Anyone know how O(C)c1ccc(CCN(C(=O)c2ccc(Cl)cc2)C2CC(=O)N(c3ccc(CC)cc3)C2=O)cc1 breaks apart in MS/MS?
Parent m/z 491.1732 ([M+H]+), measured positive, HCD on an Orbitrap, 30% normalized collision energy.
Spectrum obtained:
mz	Height	Annotation
138.9940	100	C7H4ClO+
135.0799	39	C9H11O+
307.1804	8	C20H23N2O+
146.0959	4	C10H12N+
